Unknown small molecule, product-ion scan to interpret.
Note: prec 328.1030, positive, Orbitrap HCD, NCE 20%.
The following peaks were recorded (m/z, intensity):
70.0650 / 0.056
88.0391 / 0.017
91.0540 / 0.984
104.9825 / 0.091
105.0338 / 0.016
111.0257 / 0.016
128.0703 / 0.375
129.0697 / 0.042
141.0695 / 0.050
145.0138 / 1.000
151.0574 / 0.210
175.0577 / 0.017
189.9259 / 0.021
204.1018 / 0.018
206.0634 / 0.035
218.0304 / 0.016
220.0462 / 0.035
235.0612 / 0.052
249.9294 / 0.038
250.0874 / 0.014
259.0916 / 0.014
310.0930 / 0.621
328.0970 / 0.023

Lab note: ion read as [M+H]+, so M = 328.1030 - 1.0073 = 327.0957 Da.
Only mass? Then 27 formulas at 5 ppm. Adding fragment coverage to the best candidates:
C11H17F3N3O3P -0.7 ppm, 68%
C9H22N5O2PS2 +1.4 ppm, 78%
C15H21NO3S2 -1.7 ppm, 95%
C8H18FN7O2S2 +3.0 ppm, 79%
C15H13N5O4 -3.2 ppm, 61%
Best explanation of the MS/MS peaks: C15H21NO3S2 (-1.7 ppm, RDBE 6).
Proposed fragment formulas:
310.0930 C15H20NO2S2+, loss of water (H2O)
220.0462 C8H14NO2S2+, loss of C7H8O
145.0138 C6H9S2+, loss of C9H13NO3
128.0703 C6H10NO2+, loss of C9H12OS2
104.9825 C3H5S2+, loss of C12H17NO3
91.0540 C7H7+, loss of C8H15NO3S2; benzyl/tropylium
70.0650 C4H8N+, loss of C11H14O3S2
Substructure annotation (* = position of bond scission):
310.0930 *C1(CNC(=O)COCc2ccccc2)CSCCSC1
220.0462 *CC(=O)NCC1(O)CSCCSC1
145.0138 *CC1(*)CSCCSC1
91.0540 *Cc1ccccc1
Hence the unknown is O=C(COCc1ccccc1)NCC1(O)CSCCSC1, corresponding to C15H21NO3S2.
